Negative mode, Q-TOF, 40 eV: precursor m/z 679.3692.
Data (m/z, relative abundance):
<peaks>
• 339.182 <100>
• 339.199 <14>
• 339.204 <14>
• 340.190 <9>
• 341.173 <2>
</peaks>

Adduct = [2M-H]-
Neutral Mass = 340.1899
Formula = C19H24N4O2
Fragments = 339.182 C19H23N4O2-
